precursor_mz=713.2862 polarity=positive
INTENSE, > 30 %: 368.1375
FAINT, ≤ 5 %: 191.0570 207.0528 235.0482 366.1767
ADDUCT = [2M+Na]+
FORMULA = C21H19N3O2
FRAGMENTS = 368.1375 C21H19N3NaO2+, 235.0482 C12H8N2NaO2+
GROUPS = amide, benzene ring, pyridine
SMILES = O=C(NCC(=O)N1CCCc2ccccc21)c1cccc2cccnc12
INSTRUMENT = Bruker timsTOF Pro 2
COLLISION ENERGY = 60 eV
CCS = 266.5
